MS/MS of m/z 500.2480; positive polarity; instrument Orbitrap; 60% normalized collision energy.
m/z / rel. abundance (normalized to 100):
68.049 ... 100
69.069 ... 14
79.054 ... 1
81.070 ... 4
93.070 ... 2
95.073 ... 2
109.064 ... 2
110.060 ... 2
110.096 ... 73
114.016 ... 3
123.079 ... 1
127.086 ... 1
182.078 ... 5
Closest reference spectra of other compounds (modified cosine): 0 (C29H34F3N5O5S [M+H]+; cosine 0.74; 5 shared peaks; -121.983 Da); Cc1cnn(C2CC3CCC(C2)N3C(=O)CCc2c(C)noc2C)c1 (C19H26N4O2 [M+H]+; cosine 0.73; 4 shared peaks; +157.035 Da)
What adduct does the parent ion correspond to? [M+H]+
Neutral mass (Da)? 499.2406
Chemical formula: C23H32F3N5O4
MS2 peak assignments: 182.078 C7H11F3NO+, 110.096 C7H12N+, 81.070 C6H9+, 69.069 C5H9+, 68.049 C4H6N+
To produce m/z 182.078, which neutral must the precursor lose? C16H22N4O3
Which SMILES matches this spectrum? CC(C)(C)C(NC(=O)C(F)(F)F)C(=O)N1CC2C(C1C(=O)NC(C#N)CC1CCNC1=O)C2(C)C
What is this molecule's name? Nirmatrelvir
